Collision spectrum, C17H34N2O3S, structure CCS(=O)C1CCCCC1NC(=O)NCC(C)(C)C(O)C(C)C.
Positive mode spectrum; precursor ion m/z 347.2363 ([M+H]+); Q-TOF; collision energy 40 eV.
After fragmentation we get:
big peaks [30-100%]: [98.097 [C6H12N+] 81.070 [C6H9+]]
mid-size peaks [5-30%]: [202.090 [C9H16NO2S+] 176.111 [C8H18NOS+] 146.155 [C8H20NO+] 128.144 [C8H18N+] 124.076 [C7H10NO+] 111.117 [C8H15+] 79.054 [C6H7+]]
small peaks [0-5%]: [269.223 [C15H29N2O2+] 148.079 [C6H14NOS+] 79.021 [C2H7OS+]]
